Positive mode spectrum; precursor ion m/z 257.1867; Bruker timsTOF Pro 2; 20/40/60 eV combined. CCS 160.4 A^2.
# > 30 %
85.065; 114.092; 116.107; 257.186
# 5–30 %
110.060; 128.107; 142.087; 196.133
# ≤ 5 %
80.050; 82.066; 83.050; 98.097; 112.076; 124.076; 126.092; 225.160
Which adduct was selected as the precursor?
[M+H]+
Precursor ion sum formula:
C13H25N2O3+
Precursor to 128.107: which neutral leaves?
C6H11NO2
Which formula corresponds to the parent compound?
C13H24N2O3
Identify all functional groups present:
amide; methoxy; secondary amine; piperidine; morpholine
Candidate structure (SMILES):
CCC1CN(C(=O)C2(OC)CCNCC2)CCO1
